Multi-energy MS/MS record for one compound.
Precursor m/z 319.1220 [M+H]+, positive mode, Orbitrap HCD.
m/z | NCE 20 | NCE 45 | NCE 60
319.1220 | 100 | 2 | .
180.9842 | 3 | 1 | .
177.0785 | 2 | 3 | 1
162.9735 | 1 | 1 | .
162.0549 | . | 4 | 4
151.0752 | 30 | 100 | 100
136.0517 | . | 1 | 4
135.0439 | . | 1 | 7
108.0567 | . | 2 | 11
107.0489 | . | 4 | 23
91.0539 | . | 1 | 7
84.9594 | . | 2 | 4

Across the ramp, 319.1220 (C15H19N4O2S+) is the base peak at the low end and 151.0752 (C9H11O2+) at the high end.
Question: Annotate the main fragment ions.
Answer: 151.0752 C9H11O2+, 107.0489 C7H7O+
Question: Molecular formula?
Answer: C15H18N4O2S
Question: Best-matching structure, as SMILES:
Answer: c1(C(C)C)nnc2sc(Cc3ccc(OC)c(OC)c3)nn12
